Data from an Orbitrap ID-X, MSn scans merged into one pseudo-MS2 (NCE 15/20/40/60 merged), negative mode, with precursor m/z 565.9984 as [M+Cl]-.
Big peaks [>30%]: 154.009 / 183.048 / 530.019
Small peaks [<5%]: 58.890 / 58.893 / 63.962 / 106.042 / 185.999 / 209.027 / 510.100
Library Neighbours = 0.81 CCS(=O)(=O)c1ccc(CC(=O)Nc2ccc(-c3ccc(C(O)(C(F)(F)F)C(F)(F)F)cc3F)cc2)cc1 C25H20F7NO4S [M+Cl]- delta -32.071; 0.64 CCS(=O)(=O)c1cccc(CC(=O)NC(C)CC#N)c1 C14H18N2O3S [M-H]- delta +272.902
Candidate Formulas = C23H18Cl2F3NO4S (+0.8 ppm), C16H15ClN7O10P (-3.1 ppm), C29H14N3O2PS2 (+4.7 ppm); 306 CHNOPSFCl formulas within 5 ppm
Formula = C23H18Cl2F3NO4S
Fragments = 530.019 C23H17Cl2F3NO4S-; 183.048 C9H11O2S-
Rdbe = 13
Smiles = CCS(=O)(=O)c1ccc(CC(=O)Nc2cc(Cl)c(-c3ccccc3OC(F)(F)F)c(Cl)c2)cc1
